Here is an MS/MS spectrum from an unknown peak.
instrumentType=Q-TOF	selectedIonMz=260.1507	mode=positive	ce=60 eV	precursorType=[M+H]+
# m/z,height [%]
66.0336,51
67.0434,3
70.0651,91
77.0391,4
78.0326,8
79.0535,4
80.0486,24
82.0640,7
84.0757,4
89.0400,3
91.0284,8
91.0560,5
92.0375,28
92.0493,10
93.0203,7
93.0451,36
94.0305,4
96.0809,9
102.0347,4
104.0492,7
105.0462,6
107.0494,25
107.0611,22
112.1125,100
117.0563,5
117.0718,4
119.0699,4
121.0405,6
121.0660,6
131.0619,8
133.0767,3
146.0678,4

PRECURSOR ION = C13H18N5O+
FORMULA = C13H17N5O
SMILES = CC1CCN(C(=O)c2ccc3nnnn3c2)C(C)C1
